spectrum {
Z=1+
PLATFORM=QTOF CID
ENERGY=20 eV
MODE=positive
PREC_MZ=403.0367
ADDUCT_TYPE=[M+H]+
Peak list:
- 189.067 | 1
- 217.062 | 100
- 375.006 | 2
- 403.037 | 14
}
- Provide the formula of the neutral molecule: C18H12Cl2N4O3
- Candidate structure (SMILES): CCn1c(=O)[nH]c2cc(-c3nc(-c4c(Cl)cccc4Cl)no3)ccc2c1=O
- Which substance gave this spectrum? 7-[3-(2,6-dichlorophenyl)-1,2,4-oxadiazol-5-yl]-3-ethyl-1,2,3,4-tetrahydroquinazoline-2,4-dione
